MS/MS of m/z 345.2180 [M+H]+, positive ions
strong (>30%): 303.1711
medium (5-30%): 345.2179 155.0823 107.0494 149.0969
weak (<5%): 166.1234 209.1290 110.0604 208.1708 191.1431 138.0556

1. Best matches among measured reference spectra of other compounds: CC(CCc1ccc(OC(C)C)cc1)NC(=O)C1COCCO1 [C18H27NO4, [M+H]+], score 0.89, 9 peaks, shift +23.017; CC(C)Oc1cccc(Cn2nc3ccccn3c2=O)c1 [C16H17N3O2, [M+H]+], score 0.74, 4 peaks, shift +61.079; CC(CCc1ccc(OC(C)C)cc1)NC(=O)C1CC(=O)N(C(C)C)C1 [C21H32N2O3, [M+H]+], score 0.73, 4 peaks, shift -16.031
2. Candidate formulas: C20H28N2O3 (+2.1 ppm), C20H31ClF2 (+7.2 ppm), C17H29F5O (-9.1 ppm); 27 CHNOPSFCl formulas within 10 ppm
3. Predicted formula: C20H28N2O3
4. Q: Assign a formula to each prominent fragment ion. 303.1711 C17H23N2O3+; 166.1234 C10H16NO+; 155.0823 C7H11N2O2+; 149.0969 C10H13O+; 107.0494 C7H7O+
5. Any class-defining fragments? 107.0494 = hydroxybenzyl
6. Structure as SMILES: Cc1noc(C)c1CC(=O)NC(C)CCc1ccc(OC(C)C)cc1
7. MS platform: Bruker timsTOF Pro 2
8. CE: 20 eV
9. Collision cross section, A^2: 175.7
